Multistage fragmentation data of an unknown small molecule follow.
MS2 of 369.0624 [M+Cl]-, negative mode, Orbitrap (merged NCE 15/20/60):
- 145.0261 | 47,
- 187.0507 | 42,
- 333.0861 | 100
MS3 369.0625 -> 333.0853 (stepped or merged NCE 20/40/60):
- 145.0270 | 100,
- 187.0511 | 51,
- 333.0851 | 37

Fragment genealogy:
C17H13ClF3N2O2- -(ClH)-> C17H12F3N2O2-
FORMULA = C17H13F3N2O2
SMILES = CN1C(=O)Cc2cc(NC(=O)c3ccccc3C(F)(F)F)ccc21
